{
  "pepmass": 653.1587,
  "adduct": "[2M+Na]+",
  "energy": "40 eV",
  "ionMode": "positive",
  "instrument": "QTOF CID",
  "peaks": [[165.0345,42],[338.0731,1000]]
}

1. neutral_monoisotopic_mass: 315.0853
2. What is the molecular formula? C13H15F2N3O2S
3. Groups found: aniline nitrogen; sulfonamide; benzene ring; pyrazole; aryl fluoride
4. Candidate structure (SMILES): Cc1nn(C)c(C)c1S(=O)(=O)N(C)c1cc(F)ccc1F
5. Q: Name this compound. N-(2,5-difluorophenyl)-N,1,3,5-tetramethyl-1H-pyrazole-4-sulfonamide
